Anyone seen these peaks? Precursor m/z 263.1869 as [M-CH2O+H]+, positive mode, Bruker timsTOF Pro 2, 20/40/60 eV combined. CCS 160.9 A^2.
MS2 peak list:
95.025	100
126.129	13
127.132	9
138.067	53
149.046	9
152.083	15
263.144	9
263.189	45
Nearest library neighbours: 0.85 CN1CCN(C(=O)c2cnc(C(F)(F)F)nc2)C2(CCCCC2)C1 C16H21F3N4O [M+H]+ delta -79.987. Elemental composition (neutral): C15H24N4O2. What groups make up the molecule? amide, tertiary amine, piperazine, pyrazole. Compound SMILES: CCc1cc(C(=O)N2CCN(C3CCOCC3)CC2)[nH]n1.
